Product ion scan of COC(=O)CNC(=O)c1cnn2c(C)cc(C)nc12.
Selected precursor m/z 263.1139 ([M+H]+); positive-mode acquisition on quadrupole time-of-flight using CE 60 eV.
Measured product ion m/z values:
174.0658	100
146.0717	79
131.0479	16
130.0403	31
119.0601	52
118.0524	8
107.0607	18
106.0406	11
105.0446	12
102.0337	8
92.0495	35
80.0495	18
78.0340	55
68.0126	4
67.0294	19
65.0391	16
Ion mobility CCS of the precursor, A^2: 156.2
